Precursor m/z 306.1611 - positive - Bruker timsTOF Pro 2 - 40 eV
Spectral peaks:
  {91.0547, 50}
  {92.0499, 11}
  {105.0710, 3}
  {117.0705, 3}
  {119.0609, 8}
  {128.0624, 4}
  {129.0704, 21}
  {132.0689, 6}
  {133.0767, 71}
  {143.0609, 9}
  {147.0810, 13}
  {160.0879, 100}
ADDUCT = [M+H]+
FORMULA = C19H19N3O
GROUPS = amide; benzene ring; pyrazole
SMILES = O=C(CCCc1ccccc1)Nc1ccccc1-n1cccn1
NAME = 4-phenyl-N-[2-(1H-pyrazol-1-yl)phenyl]butanamide
